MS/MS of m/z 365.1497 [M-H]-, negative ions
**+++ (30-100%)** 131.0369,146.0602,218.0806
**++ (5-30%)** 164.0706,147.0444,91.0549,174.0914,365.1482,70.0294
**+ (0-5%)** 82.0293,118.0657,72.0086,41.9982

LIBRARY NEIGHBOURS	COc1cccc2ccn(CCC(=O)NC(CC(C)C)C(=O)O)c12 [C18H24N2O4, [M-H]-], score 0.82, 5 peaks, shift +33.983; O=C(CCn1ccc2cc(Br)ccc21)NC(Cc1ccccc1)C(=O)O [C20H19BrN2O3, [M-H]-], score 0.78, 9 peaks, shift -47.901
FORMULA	C21H22N2O4
FRAGMENTS	218.0806 C12H12NO3-; 164.0706 C9H10NO2-; 147.0444 C9H7O2-; 146.0602 C9H8NO-; 131.0369 C8H5NO-
CLASS	Carboxylic acids and derivatives / Amino acids, peptides, and analogues
GROUPS	carboxylic acid; amide; methoxy; benzene ring; indole
SMILES	COc1cccc2ccn(CCC(=O)NC(Cc3ccccc3)C(=O)O)c12
NAME	EiM08-13459
INSTRUMENT	Orbitrap ID-X, MSn scans merged into one pseudo-MS2
COLLISION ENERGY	stepped or merged NCE 20/30/40/60
